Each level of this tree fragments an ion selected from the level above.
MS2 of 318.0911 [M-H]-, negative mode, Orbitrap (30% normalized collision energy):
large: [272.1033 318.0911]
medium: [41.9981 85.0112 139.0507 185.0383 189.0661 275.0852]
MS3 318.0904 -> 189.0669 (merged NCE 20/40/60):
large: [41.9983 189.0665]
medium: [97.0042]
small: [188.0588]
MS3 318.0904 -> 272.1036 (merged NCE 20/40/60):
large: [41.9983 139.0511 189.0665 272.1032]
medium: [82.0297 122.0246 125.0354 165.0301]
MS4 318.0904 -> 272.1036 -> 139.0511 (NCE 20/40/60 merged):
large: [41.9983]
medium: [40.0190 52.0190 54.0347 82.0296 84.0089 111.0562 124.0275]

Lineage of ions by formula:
C15H16N3O3S- -(C5H7NOS)-> C10H9N2O2-
C15H16N3O3S- -(CH2S)-> C14H14N3O3- -(C8H7NO)-> C6H7N2O2-
FORMULA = C15H17N3O3S
SMILES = O=C(CN1C(=O)NC2(CCSC2)C1=O)NCc1ccccc1
